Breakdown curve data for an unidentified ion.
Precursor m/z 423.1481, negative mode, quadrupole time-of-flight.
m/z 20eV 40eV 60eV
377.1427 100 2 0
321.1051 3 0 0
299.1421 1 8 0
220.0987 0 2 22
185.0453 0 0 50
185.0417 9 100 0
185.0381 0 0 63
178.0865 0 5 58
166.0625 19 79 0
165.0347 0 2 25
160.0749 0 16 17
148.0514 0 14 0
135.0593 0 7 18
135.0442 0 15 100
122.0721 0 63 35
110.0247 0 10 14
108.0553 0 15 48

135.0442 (C8H7O2-) becomes the base peak at high energy, while 377.1427 (C18H19F2N4O3-) holds that role at low energy.
adduct: [M+HCOO]-
formula: C18H20F2N4O3
smiles: O=C(Cn1cc(C2CC2)nn1)N1CCOC(c2cccc(OC(F)F)c2)C1
